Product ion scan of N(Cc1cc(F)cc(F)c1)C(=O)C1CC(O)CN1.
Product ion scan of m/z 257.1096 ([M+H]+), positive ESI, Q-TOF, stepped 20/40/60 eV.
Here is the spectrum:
- 30-100%: 86.061 [C4H8NO+]
- 5-30%: 68.051 [C4H6N+] / 127.036 [C7H5F2+] / 257.111 [C12H15F2N2O2+]
